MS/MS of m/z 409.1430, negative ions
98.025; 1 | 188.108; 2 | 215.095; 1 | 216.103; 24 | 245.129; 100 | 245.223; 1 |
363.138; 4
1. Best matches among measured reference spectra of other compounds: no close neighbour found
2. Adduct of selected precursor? [M+HCOO]-
3. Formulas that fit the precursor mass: C18H24N2O4S (-2.4 ppm), C15H26Cl2N4O2 (+4.2 ppm), C13H21F5N2O4 (+7.3 ppm), C17H24F3O3P (+9.0 ppm); 89 CHNOPSFCl formulas within 10 ppm
4. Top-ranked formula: C18H24N2O4S
5. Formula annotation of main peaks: 363.138 C18H23N2O4S-, 245.129 C14H17N2O2-, 216.103 C13H14NO2-
6. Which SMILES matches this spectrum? CCC(NC(=O)C1CC(=O)N(C2CCS(=O)(=O)C2)C1)c1ccccc1
7. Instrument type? Bruker timsTOF Pro 2
8. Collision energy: 20/40/60 eV combined
9. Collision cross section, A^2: 195.9
